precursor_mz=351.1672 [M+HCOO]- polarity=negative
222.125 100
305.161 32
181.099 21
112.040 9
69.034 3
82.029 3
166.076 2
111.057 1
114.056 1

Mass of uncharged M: 306.1692
Formula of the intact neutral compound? C15H22N4O3
Which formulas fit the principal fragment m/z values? 305.161 C15H21N4O3-; 222.125 C11H16N3O2-; 181.099 C9H13N2O2-; 69.034 C4H5O-
SMILES: C=CCNC(=O)N1CCN(C(=O)Cc2c(C)noc2C)CC1
Which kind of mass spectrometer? Bruker timsTOF Pro 2
Which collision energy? stepped 20/40/60 eV
Collision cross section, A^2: 184.3
